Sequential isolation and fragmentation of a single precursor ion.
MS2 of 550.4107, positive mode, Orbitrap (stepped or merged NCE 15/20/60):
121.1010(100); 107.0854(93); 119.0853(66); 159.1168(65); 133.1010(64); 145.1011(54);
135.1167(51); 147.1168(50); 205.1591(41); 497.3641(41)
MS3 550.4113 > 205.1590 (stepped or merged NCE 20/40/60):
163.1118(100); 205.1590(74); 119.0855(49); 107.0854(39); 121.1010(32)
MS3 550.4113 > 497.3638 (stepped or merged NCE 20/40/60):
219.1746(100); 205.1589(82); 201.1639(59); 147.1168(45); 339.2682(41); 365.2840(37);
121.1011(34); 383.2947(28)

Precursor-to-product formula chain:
C32H56NO6+ -(C18H35NO5)-> C14H21O+
C32H56NO6+ -(H7NO2)-> C32H49O4+
1. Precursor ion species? [M+NH4]+
2. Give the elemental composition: C32H52O6
3. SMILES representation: CC(=O)OC(C(O)CC(C)C1=C2CC(O)C3C4(C)CCC(=O)C(C)(C)C4CCC3(C)C2(C)CC1)C(C)(C)O
4. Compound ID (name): alisol A 24-acetate
5. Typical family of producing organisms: Alismataceae
